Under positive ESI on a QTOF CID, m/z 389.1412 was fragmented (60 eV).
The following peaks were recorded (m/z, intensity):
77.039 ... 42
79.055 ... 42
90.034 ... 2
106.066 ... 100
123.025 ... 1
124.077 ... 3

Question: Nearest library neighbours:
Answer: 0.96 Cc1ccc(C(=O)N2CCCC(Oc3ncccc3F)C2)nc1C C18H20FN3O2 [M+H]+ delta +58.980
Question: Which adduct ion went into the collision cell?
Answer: [M+H]+
Question: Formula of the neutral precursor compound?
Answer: C22H17FN4O2
Question: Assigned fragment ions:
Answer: 79.055 C6H7+, 77.039 C6H5+
Question: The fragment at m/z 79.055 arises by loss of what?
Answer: C16H11FN4O2
Question: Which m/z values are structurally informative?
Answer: 77.039 = phenyl
Question: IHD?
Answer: 16
Question: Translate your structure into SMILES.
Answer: c1(-c2noc(-c3ccc(C)c(C)n3)n2)cccc(NC(=O)c2ccccc2F)c1
